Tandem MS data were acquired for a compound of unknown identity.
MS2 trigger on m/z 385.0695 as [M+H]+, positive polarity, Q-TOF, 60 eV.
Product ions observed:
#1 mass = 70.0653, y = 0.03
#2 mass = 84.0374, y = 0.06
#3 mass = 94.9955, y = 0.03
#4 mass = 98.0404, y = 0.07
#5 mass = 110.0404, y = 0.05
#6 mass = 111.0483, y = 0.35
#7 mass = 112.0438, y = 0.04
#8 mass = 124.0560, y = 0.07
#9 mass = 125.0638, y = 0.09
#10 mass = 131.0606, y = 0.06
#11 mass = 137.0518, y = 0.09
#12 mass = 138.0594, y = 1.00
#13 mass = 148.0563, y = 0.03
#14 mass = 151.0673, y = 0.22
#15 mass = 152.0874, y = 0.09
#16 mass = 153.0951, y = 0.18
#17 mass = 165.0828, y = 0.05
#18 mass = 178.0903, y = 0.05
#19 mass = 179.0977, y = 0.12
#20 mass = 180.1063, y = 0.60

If [M+H]+ is correct, the neutral compound is 385.0695 - 1.0073 = 384.0622 Da.
Taking C16H17FN2O4S2 from the 210 candidates at 10 ppm (+2.2 ppm error, RDBE 9).
Here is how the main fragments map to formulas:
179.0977 C10H12FN2+, loss of C6H6O4S2
165.0828 C9H10FN2+, loss of C7H8O4S2
152.0874 C9H11FN+, loss of C7H7NO4S2
151.0673 C8H8FN2+, loss of C8H10O4S2
137.0518 C7H6FN2+, loss of C9H12O4S2
131.0606 C8H7N2+, loss of C8H11FO4S2
124.0560 C7H7FN+, loss of C9H11NO4S2
110.0404 C6H5FN+, loss of C10H13NO4S2
Bond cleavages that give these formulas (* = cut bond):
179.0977 *Nc1cc(F)cc(N2CCCC2)c1
110.0404 *Nc1cc(*)cc(F)c1
In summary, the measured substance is O=S(=O)(Nc1cc(F)cc(N2CCCC2)c1)c1cc(C(=O)O)sc1C, of composition C16H17FN2O4S2.
